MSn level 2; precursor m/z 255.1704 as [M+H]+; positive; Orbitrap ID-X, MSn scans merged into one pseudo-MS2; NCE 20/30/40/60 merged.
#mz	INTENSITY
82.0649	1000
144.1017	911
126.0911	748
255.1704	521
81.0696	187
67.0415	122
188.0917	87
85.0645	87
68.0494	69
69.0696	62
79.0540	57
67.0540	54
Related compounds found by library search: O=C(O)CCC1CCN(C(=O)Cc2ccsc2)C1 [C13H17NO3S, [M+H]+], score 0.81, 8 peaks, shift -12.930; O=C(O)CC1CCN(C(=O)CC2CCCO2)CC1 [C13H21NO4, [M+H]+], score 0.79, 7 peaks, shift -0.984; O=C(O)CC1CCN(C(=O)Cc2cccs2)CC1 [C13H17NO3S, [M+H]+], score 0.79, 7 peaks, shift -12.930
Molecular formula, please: C13H22N2O3
Label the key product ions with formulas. 144.1017 C7H14NO2+, 126.0911 C7H12NO+, 82.0649 C5H8N+, 81.0696 C6H9+, 67.0415 C4H5N+
Compound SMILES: O=C(O)CCC1CCN(C(=O)NC2CCCC2)C1
